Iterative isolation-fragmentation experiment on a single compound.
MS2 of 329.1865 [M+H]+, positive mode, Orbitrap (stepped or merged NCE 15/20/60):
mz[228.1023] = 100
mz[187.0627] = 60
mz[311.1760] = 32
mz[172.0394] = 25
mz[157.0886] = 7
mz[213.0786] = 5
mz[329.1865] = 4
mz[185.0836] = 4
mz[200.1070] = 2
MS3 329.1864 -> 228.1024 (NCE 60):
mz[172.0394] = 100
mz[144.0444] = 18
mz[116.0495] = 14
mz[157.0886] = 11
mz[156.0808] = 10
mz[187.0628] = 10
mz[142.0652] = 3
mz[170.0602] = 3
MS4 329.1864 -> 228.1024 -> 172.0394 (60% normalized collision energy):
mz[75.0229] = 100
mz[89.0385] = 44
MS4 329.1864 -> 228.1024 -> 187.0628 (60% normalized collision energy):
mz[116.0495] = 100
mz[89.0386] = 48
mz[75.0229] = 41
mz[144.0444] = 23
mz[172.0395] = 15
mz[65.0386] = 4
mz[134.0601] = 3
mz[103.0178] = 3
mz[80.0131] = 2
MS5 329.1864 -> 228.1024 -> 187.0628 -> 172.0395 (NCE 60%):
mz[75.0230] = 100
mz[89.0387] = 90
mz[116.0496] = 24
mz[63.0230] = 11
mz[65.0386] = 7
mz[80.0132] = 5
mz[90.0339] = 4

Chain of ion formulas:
C19H25N2O3+ -(C5H11NO)-> C14H14NO2+ -(C4H8)-> C10H6NO2+
C19H25N2O3+ -(C5H11NO)-> C14H14NO2+ -(C3H5)-> C11H9NO2+ -(CH3)-> C10H6NO2+
- From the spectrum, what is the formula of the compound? C19H24N2O3
- Structure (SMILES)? COc1ccc2c(c1)c(C(=O)NCC(O)C1CC1)c(C)n2C1CC1
